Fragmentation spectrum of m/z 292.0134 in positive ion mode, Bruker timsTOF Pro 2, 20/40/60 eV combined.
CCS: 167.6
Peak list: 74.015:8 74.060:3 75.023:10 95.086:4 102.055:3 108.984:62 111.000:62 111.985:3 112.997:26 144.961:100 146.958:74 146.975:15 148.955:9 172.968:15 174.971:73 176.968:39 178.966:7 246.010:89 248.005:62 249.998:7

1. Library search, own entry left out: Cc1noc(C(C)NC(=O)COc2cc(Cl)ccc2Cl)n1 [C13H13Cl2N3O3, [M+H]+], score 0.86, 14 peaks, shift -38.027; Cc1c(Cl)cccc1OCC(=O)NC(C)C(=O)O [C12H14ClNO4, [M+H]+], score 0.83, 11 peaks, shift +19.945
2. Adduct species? [M+H]+
3. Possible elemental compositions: C11H11Cl2NO4 (-1.3 ppm), C6H8ClF2N3O6 (-2.9 ppm), C7H11F2NO5S2 (+5.0 ppm), C7H12ClF2N3OS2 (-5.9 ppm); 54 CHNOPSFCl formulas within 10 ppm
4. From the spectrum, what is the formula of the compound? C11H11Cl2NO4
5. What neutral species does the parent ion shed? CH2O2 (formic acid (or H2O + CO)) to 246.010
6. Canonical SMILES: c1(Cl)cc(Cl)cc(OCC(=O)NC(C)C(=O)O)c1
7. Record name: (2R)-2-[2-(3,5-dichlorophenoxy)acetamido]propanoic acid
